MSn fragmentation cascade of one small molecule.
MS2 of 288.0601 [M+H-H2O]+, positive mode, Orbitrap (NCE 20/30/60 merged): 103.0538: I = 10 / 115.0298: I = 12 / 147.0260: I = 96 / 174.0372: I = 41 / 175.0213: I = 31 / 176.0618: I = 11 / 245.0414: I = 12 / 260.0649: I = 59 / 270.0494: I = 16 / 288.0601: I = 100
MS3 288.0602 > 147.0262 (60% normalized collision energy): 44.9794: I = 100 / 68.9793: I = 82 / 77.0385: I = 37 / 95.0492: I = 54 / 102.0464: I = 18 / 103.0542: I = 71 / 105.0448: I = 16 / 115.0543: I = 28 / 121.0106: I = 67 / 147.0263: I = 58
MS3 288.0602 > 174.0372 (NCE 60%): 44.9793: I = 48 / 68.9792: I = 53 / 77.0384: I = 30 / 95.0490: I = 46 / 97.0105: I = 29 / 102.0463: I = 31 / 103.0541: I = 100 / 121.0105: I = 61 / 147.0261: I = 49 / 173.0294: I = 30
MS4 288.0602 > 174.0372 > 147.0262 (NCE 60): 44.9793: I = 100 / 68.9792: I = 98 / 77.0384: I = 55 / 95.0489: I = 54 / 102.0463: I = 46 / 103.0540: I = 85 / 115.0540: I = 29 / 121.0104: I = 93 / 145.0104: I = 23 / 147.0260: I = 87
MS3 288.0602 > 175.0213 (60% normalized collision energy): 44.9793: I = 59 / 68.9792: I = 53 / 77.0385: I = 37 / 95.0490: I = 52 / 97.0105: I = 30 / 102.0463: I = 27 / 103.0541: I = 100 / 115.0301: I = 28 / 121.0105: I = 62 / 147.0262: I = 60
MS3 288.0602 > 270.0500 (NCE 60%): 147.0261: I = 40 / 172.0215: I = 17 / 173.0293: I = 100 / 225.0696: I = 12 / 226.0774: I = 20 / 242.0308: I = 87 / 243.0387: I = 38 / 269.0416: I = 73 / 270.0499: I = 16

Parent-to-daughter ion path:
C14H11FN3OS+ -(C5H4FN3O)-> C9H7S+
C14H11FN3OS+ -(C4H3FN2O)-> C10H8NS+ -(CHN)-> C9H7S+
C14H11FN3OS+ -(C4H4FN3)-> C10H7OS+
C14H11FN3OS+ -(H2O)-> C14H9FN3S+
{"formula": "C14H12FN3O2S", "smiles": "c1cocc1C(O)(CNc1ncc(F)cn1)c1cccs1", "name": "2-[(5-fluoropyrimidin-2-yl)amino]-1-(furan-3-yl)-1-(thiophen-2-yl)ethan-1-ol"}
